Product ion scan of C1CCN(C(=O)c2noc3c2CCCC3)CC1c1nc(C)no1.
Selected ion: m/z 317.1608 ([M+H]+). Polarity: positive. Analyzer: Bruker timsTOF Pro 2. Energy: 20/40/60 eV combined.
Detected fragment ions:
> 30 %: 317.161 [C16H21N4O3+] | 5–30 %: 150.056 [C8H8NO2+]	194.093 [C9H12N3O2+]	151.087 [C8H11N2O+]	233.129 [C13H17N2O2+]	122.061 [C7H8NO+] | ≤ 5 %: 77.040	94.066 [C6H8N+]	83.025 [C3H3N2O+]	139.087 [C7H11N2O+]	168.114 [C8H14N3O+]
